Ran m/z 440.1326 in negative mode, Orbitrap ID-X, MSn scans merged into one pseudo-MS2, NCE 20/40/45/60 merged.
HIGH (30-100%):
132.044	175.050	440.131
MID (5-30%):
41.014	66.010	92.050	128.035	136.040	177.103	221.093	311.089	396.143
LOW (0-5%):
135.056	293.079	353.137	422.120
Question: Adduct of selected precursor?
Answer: [M-H]-
Question: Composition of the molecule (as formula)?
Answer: C19H19N7O6
Question: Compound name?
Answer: 2-((4-((2-Amino-4-Oxo-1H-Pteridin-6-Yl)Methylamino)Benzoyl)Amino)Pentanedioic Acid
Question: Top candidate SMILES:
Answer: Nc1nc(=O)c2nc(CNc3ccc(C(=O)NC(CCC(=O)O)C(=O)O)cc3)cnc2[nH]1
